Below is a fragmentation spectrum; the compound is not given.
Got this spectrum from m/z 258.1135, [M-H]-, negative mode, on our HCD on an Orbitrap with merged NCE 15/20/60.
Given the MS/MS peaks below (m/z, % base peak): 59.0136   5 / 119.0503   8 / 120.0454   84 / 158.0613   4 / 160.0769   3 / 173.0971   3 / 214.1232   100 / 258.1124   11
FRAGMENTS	214.1232 C14H16NO-; 120.0454 C7H6NO-; 119.0503 C8H7O-
FORMULA	C15H17NO3
RDBE	8
CLASS	Amino acids, peptides, and analogues
SMILES	CC=CC=CC(CC(=O)O)Nc1ccc(C=O)cc1
